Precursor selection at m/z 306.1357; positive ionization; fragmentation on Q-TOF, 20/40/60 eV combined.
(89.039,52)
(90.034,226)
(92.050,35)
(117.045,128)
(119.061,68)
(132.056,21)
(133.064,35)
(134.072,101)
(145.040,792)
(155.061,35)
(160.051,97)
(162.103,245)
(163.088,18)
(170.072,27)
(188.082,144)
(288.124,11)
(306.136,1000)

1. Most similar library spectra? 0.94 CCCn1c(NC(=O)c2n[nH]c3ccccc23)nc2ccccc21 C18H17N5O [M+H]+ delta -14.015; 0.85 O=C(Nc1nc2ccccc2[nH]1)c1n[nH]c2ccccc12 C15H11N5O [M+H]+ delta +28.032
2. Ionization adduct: [M+H]+
3. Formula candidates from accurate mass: C17H15N5O (+2.5 ppm), C7H21F2N7S2 (+5.3 ppm), C12H15F4N5 (+6.8 ppm), C13H21ClFN3O2 (-7.2 ppm); 29 CHNOPSFCl formulas within 10 ppm
4. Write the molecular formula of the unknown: C17H15N5O
5. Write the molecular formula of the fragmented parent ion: C17H16N5O+
6. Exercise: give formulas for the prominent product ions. 188.082 C10H10N3O+; 162.103 C9H12N3+; 160.051 C8H6N3O+; 145.040 C8H5N2O+; 134.072 C7H8N3+; 119.061 C7H7N2+; 117.045 C7H5N2+
7. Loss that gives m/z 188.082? C7H6N2
8. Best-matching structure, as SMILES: CCn1c(NC(=O)c2n[nH]c3ccccc23)nc2ccccc21
9. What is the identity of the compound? N-(1-ethyl-1H-1,3-benzodiazol-2-yl)-1H-indazole-3-carboxamide
